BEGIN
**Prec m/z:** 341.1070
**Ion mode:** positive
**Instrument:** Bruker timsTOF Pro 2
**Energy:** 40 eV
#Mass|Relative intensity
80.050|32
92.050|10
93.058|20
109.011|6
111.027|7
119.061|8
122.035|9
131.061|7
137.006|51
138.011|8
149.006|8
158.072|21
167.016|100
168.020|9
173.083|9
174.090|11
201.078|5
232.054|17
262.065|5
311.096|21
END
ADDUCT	[M+H]+
CANDIDATE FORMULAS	C17H16N4O2S (+1.0 ppm), C13H21FO7S (+1.5 ppm), C12H16F4N4OS (+4.8 ppm), C10H19ClFN6O2P (+5.2 ppm), C8H19F3N4O5S (-9.1 ppm); 89 CHNOPSFCl formulas within 10 ppm
FORMULA	C17H16N4O2S
PRECURSOR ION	C17H17N4O2S+
FRAGMENTS	311.096 C16H15N4OS+, 232.054 C11H10N3OS+, 167.016 C8H7O2S+, 158.072 C9H8N3+, 137.006 C7H5OS+, 93.058 C6H7N+, 92.050 C6H6N+, 80.050 C5H6N+
NEUTRAL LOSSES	CH2O (formaldehyde) to 311.096
SMILES	O=C(Nc1cnn(Cc2ccncc2)c1)c1cc2c(s1)CCOC2
NAME	N-{1-[(pyridin-4-yl)methyl]-1H-pyrazol-4-yl}-4H,6H,7H-thieno[3,2-c]pyran-2-carboxamide
